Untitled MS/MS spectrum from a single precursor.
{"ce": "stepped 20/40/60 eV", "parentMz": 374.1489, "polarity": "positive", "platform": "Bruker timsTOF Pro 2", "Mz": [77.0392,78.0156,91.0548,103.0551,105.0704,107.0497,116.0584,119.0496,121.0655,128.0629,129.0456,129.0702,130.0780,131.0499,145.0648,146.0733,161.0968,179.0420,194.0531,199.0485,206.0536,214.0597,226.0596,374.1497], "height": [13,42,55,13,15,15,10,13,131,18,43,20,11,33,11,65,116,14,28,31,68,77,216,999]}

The [M+H]+ assignment implies a neutral mass of 374.1489 - 1.0073 = 373.1416 Da.
Accurate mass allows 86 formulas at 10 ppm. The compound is C20H18F3N3O (+3.8 ppm, 12 rings plus double bonds).
Interpreting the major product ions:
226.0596 C10H7F3N3+, loss of C10H12O
214.0597 C9H7F3N3+, loss of C11H12O
199.0485 C9H6F3N2+, loss of C11H13NO
161.0968 C11H13O+, loss of C9H6F3N3
131.0499 C9H7O+, loss of C11H12F3N3
121.0655 C8H9O+, loss of C12H10F3N3; methoxybenzyl
Identification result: 4-{3-[(4-methoxyphenyl)methyl]azetidin-1-yl}-2-(trifluoromethyl)quinazoline (C20H18F3N3O) with SMILES COc1ccc(CC2CN(c3nc(C(F)(F)F)nc4ccccc34)C2)cc1.
